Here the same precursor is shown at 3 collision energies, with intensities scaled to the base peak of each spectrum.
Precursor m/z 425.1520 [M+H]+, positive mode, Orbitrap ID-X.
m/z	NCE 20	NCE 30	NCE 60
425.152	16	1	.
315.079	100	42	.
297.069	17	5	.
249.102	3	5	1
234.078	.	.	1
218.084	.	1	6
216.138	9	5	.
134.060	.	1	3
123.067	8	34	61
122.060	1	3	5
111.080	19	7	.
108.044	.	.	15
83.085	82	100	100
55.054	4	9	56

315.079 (C16H15N2O3S+) dominates at low energy and 83.085 (C6H11+) at high energy.
Which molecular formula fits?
C23H24N2O4S
Structure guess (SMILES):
COc1ccc(N(C(=O)C2CCCCC2)S(=O)(=O)c2cccc3cccnc23)cc1
